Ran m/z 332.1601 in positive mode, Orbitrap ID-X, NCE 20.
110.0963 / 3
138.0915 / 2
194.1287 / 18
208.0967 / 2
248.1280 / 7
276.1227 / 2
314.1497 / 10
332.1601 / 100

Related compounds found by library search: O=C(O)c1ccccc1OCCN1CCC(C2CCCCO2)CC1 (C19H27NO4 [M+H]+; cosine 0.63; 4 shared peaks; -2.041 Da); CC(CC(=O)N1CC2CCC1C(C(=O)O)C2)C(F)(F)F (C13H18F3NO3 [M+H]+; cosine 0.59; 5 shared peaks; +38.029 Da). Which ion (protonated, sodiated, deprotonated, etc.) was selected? [M+H]+. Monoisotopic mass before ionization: 331.1532. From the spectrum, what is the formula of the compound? C17H21N3O4. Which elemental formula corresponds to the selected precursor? C17H22N3O4+. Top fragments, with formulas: 314.1497 C17H20N3O3+; 248.1280 C14H18NO3+; 194.1287 C10H16N3O+; 110.0963 C7H12N+. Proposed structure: Cc1noc(C2CCCN(CCOc3cccc(C(=O)O)c3)C2)n1.
